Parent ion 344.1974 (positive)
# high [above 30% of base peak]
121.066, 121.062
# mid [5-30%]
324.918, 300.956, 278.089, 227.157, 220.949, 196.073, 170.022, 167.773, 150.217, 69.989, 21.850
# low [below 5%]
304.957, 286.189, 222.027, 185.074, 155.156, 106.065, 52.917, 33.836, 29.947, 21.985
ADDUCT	[M+H]+
CANDIDATE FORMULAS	C19H25N3O3 (+1.5 ppm), C17H30NO4P (-3.3 ppm), C19H25F4N (-6.4 ppm), C15H31ClFNO4 (-7.1 ppm); 39 CHNOPSFCl formulas within 10 ppm
FORMULA	C19H25N3O3
FRAGMENTS	286.189 C17H24N3O+; 121.066 C8H9O+
RDBE	9
SMILES	CCc1nnc(CNC(=O)C2(c3ccccc3OC)CCCCC2)o1
INSTRUMENT	Bruker timsTOF Pro 2
COLLISION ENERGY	40 eV
CCS	260.3
